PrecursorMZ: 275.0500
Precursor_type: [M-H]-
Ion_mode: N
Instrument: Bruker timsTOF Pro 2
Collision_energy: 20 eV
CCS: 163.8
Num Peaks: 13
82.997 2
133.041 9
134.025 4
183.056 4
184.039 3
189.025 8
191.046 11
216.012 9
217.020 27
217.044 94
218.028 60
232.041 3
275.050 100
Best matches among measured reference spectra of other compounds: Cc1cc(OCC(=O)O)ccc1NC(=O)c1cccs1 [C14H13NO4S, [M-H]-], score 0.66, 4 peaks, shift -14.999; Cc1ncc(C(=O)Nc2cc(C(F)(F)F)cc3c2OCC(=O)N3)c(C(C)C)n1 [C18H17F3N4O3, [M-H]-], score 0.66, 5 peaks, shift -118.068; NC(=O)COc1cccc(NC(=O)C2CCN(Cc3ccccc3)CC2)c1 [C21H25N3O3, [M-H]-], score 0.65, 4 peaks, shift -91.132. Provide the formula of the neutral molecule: C13H12N2O3S. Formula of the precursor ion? C13H11N2O3S-. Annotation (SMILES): NC(=O)COc1cccc(NC(=O)c2ccsc2)c1.
